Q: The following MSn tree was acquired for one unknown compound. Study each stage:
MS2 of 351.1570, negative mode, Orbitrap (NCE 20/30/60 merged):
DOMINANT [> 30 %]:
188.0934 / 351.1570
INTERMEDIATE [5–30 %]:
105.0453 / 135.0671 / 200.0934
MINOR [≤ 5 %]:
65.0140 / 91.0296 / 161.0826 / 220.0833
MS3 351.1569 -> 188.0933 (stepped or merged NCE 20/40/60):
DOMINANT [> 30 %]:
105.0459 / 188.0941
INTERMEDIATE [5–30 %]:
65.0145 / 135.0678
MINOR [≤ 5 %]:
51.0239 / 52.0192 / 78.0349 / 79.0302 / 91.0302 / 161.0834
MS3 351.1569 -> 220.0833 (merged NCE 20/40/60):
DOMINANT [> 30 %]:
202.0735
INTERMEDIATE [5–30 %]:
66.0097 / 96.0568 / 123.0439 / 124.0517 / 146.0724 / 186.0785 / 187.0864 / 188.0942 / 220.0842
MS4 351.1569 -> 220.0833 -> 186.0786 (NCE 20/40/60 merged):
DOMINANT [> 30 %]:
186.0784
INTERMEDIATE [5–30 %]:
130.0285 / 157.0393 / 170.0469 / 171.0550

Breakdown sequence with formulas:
C18H19N6O2- -(C9H9NO2)-> C9H10N5-
- Give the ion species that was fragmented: [M-H]-
- Formula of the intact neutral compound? C18H20N6O2
- What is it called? 3-ethyl-5-[5-(4-methoxybenzoyl)-2H,4H,5H,6H,7H-pyrazolo[4,3-c]pyridin-7-yl]-4H-1,2,4-triazole
- What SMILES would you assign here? CCc1nc(C2CN(C(=O)c3ccc(OC)cc3)Cc3cn[nH]c32)n[nH]1
